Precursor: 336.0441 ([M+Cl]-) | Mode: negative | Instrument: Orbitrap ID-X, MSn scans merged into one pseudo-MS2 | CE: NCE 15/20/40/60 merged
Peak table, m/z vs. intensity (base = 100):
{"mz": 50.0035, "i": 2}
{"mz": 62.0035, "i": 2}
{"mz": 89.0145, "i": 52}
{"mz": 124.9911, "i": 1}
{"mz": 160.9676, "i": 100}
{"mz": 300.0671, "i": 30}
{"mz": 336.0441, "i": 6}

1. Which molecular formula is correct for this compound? C13H17Cl2N3O
2. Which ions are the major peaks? 300.0671 C13H16Cl2N3O-; 160.9676 C5H3Cl2N2-; 89.0145 C5HN2-
3. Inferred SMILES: O=C(Nc1cc(Cl)nc(Cl)c1)NC1CCCCCC1
4. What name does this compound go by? N-cycloheptyl-N'-(2,6-dichloro-4-pyridinyl)urea
